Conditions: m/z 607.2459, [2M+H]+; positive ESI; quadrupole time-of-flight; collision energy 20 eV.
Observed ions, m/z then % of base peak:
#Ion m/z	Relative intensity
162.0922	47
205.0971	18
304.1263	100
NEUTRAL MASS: 303.1195
PRECURSOR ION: C26H33F6N6O4+
FRAGMENTS: 304.1263 C13H17F3N3O2+; 205.0971 C11H13N2O2+
FORMULA: C13H16F3N3O2
RDBE: 6
GROUPS: amide; urea; benzene ring; trifluoromethyl
SMILES: CC(=O)Nc1cccc(C(C)NC(=O)NCC(F)(F)F)c1
